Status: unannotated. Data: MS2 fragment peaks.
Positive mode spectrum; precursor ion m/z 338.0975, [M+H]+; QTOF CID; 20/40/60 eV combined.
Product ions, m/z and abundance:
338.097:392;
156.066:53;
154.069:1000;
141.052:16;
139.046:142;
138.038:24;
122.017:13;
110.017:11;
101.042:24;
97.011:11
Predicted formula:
C15H16FN3O3S
Proposed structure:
CCc1nc(CCNC(=O)c2ccc([N+](=O)[O-])cc2F)sc1C
